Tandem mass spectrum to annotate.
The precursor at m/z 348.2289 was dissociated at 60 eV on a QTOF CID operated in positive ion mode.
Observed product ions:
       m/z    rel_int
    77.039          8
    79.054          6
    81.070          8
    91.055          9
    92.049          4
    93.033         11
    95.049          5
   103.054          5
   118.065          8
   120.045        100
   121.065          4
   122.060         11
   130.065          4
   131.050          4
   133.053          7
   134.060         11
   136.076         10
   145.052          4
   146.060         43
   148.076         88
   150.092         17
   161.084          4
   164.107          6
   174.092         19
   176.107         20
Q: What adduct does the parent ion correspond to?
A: [M+H]+
Q: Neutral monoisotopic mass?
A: 347.2209
Q: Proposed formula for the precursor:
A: C19H30N3O3+
Q: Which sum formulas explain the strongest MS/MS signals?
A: 176.107 C11H14NO+; 174.092 C11H12NO+; 150.092 C9H12NO+; 148.076 C9H10NO+; 146.060 C9H8NO+; 134.060 C8H8NO+; 120.045 C7H6NO+; 93.033 C6H5O+
Q: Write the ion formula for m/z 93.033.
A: C6H5O+
Q: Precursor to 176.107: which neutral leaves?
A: C8H16N2O2
Q: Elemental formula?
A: C19H29N3O3
Q: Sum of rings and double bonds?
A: 7
Q: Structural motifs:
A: alcohol, aniline nitrogen, urea, benzene ring
Q: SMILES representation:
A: CCN1CC(CN(C)C(=O)NC2CCC(O)CC2)Oc2ccccc21
